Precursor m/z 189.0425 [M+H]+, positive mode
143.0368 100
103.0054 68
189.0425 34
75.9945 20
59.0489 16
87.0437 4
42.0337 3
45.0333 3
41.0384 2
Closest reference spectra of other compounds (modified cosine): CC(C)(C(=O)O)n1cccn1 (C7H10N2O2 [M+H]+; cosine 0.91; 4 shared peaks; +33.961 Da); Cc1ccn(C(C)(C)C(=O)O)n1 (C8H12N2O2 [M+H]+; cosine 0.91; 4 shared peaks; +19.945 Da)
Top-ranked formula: C7H9ClN2O2
Major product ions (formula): 143.0368 C6H8ClN2+; 103.0054 C3H4ClN2+; 87.0437 C4H7O2+; 59.0489 C3H7O+
Neutral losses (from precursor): CH2O2 (formic acid (or H2O + CO)) to 143.0368
Give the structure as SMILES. CC(C)(C(=O)O)n1cc(Cl)cn1
Instrument: Orbitrap ID-X
CE: NCE 20/30/60 merged
